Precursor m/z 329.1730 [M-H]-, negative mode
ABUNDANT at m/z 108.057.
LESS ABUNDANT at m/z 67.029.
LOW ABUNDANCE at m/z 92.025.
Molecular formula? C16H22N6O2
Single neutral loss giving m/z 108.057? C11H15N3O2
Groups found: urea, pyrazole, pyrimidine
Proposed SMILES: Cc1nccc(NC(=O)NC2CCOC2c2c(C)nn(C)c2C)n1
Which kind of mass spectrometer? Bruker timsTOF Pro 2
Which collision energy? 60 eV
CCS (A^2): 181.9
